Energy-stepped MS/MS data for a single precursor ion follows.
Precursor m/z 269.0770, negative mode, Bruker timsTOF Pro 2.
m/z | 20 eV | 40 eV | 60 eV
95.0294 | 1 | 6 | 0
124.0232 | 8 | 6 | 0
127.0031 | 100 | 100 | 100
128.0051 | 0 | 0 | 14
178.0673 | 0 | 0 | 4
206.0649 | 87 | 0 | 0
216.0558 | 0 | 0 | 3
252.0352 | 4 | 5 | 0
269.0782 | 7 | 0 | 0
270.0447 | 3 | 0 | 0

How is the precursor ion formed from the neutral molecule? [M-H]-. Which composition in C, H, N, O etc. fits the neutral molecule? C12H15FN2O2S. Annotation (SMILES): CC(C)C(Sc1ccccc1F)C(=O)NC(N)=O. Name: {2-[(2-fluorophenyl)sulfanyl]-3-methylbutanoyl}urea.
